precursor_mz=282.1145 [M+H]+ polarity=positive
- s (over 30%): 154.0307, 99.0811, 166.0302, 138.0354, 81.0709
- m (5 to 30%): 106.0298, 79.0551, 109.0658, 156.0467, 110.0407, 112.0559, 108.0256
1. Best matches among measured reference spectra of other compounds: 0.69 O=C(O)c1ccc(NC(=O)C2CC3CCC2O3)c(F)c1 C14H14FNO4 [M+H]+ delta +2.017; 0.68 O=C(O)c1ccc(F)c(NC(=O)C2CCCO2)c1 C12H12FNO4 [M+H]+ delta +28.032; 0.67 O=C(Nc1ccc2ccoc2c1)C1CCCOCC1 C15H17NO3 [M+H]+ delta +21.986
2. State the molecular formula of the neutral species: C14H16FNO4
3. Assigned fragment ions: 166.0302 C8H5FNO2+, 154.0307 C7H5FNO2+, 138.0354 C7H5FNO+, 99.0811 C6H11O+, 81.0709 C6H9+
4. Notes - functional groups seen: carboxylic acid; amide; benzene ring; aryl fluoride
5. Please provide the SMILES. CC1CC(C)C(C(=O)Nc2cc(C(=O)O)ccc2F)O1
6. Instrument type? Bruker timsTOF Pro 2
7. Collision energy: 40 eV
